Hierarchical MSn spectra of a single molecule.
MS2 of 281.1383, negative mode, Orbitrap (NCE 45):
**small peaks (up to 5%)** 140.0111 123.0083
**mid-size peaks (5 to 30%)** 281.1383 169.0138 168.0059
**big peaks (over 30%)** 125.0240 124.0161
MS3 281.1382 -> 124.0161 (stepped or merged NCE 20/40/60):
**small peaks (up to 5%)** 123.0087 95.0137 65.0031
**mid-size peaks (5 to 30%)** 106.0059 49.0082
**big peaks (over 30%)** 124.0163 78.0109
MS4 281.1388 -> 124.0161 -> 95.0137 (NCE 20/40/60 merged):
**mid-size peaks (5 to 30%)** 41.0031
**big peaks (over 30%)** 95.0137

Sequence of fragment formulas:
C15H21O5- -(C9H17O2)-> C6H4O3- -(CHO)-> C5H3O2-
{"adduct": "[M-H]-", "formula": "C15H22O5", "class": "Benzoic acids and derivatives", "smiles": "CCCCCCCCOC(=O)c1cc(O)c(O)c(O)c1", "name": "Octyl gallate"}
